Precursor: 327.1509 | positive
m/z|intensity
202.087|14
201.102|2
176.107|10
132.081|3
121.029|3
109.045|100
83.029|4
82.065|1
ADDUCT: [M+H]+
NEUTRAL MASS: 326.1431
CANDIDATE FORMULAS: C19H19FN2O2 (+1.7 ppm), C9H17F3N8O2 (+3.0 ppm), C16H23FN2O2S (-8.6 ppm); 42 CHNOPSFCl formulas within 10 ppm
FORMULA: C19H19FN2O2
SMILES: c1ccc(CNC(=O)c2ccc(N3CCCCC3=O)cc2)c(F)c1
NAME: N-[(2-fluorophenyl)methyl]-4-(2-oxopiperidin-1-yl)benzamide
INSTRUMENT: Bruker timsTOF Pro 2
COLLISION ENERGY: 40 eV
CCS: 186.0
